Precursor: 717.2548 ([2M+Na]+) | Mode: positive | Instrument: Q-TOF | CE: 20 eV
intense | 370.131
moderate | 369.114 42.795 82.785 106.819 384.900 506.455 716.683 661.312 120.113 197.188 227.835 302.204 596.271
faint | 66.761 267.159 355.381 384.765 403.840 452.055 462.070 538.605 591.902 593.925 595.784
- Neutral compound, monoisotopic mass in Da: 347.1337
- So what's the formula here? C14H25N3O3S2
- Suggested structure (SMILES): CC1CCCN(S(=O)(=O)N2CSCC2C(=O)N2CCCC2)C1
